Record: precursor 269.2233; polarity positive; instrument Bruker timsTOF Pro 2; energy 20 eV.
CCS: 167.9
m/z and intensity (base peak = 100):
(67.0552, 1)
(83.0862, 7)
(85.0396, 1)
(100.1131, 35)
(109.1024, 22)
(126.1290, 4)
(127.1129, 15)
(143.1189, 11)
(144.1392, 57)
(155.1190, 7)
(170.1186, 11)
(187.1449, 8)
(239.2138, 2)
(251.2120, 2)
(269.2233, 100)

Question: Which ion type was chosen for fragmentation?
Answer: [M+H]+
Question: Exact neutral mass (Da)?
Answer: 268.2151
Question: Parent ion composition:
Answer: C15H29N2O2+
Question: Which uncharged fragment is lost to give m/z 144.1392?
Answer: C7H11NO
Question: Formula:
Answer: C15H28N2O2
Question: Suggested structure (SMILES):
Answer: CCC1(CNC(=O)NCC2CCOC2C(C)C)CC1
Question: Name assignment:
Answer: 3-[(1-ethylcyclopropyl)methyl]-1-{[(2R,3R)-2-(propan-2-yl)oxolan-3-yl]methyl}urea
